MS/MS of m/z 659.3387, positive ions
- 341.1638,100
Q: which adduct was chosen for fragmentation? [2M+Na]+. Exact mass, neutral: 318.1744. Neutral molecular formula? C18H23FN2O2. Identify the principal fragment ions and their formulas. 341.1638 C18H23FN2NaO2+. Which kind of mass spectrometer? Bruker timsTOF Pro 2. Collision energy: 60 eV. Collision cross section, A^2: 248.4.
